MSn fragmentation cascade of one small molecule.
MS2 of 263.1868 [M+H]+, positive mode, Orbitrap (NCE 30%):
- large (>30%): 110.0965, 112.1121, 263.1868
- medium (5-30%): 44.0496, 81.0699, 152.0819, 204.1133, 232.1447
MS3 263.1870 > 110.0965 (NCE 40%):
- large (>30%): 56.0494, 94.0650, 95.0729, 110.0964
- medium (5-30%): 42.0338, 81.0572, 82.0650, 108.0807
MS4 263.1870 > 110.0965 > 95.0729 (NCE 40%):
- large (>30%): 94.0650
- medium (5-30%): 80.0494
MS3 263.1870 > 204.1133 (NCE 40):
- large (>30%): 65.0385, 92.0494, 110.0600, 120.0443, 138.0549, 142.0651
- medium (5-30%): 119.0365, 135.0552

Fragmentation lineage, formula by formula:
C14H23N4O+ -(C7H11N3O)-> C7H12N+ -(CH3)-> C6H9N+
C14H23N4O+ -(C3H9N)-> C11H14N3O+
What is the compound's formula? C14H22N4O. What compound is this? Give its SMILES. CC1CC(NC(=O)c2ccnc(CN)c2)CCN1C.
